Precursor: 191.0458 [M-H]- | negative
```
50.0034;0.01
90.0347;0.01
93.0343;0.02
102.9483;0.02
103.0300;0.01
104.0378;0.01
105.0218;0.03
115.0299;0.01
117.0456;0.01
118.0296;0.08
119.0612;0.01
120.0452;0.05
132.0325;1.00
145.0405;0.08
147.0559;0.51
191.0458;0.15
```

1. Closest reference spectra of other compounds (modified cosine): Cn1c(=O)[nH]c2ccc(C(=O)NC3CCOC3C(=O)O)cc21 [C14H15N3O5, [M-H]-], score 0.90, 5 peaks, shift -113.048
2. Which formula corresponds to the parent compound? C9H8N2O3
3. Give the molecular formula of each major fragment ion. 147.0559 C8H7N2O-, 145.0405 C8H5N2O-, 132.0325 C7H4N2O-, 118.0296 C7H4NO-
4. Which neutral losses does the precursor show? CO2 (carbon dioxide) to 147.0559; CH2O2 (formic acid (or H2O + CO)) to 145.0405
5. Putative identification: 7-hydroxy-1-methyl-1H-indazole-5-carboxylic acid
6. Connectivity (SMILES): Cn1ncc2cc(C(=O)O)cc(O)c21
7. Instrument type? Orbitrap ID-X, MSn scans merged into one pseudo-MS2
8. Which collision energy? stepped or merged NCE 20/30/40/60
